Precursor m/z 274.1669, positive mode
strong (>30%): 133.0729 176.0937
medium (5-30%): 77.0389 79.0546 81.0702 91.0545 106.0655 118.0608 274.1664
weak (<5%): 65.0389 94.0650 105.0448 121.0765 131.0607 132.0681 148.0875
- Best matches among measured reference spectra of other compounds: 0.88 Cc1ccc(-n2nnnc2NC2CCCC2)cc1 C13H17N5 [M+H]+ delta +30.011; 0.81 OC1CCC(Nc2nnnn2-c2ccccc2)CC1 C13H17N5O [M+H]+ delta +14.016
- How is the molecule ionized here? [M+H]+
- Formula: C14H19N5O
- Substructures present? alcohol; benzene ring
- Molecular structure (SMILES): Cc1ccc(-n2nnnc2NC2CCC(O)CC2)cc1
- What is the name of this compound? 4-{[1-(4-methylphenyl)-1H-1,2,3,4-tetrazol-5-yl]amino}cyclohexan-1-ol
- MS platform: Bruker timsTOF Pro 2
- Which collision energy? stepped 20/40/60 eV
- Collision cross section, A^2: 169.7
